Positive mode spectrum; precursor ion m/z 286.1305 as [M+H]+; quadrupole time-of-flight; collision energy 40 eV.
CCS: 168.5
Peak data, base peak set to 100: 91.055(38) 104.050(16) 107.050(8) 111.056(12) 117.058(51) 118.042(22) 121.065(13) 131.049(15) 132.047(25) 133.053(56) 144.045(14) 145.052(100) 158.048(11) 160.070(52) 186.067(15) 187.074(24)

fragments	186.067 C10H8N3O+, 158.048 C7H4N5+, 111.056 C5H7N2O+, 107.050 C7H7O+, 91.055 C7H7+
formula	C14H15N5O2
name	5-ethyl-3-{[4-(2-methoxyphenyl)-1H-1,2,3-triazol-1-yl]methyl}-1,2,4-oxadiazole
smiles	CCc1nc(Cn2cc(-c3ccccc3OC)nn2)no1
